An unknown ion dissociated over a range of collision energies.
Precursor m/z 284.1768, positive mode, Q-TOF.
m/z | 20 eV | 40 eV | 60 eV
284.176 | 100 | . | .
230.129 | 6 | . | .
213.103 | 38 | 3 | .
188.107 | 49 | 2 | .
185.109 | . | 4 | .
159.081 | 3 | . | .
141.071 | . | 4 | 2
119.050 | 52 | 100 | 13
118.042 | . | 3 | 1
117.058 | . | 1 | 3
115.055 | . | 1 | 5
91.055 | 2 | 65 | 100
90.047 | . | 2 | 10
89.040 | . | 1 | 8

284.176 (C17H22N3O+) dominates at low energy and 91.055 (C7H7+) at high energy.
ADDUCT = [M+H]+
FRAGMENTS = 213.103 C13H13N2O+; 188.107 C12H14NO+; 119.050 C8H7O+; 91.055 C7H7+; 90.047 C7H6+
FORMULA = C17H21N3O
SMILES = C1CC1CNC(=O)c1cccc(Cn2nc(C)cc2C)c1
